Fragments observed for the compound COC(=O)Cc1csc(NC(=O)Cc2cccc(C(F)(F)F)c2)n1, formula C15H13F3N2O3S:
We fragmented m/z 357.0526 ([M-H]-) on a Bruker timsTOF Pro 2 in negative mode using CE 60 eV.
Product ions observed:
S [>30%]	159.044
M [5-30%]	138.997 / 165.016 / 185.024
W [<5%]	97.995 / 111.004 / 111.986 / 119.031 / 145.010
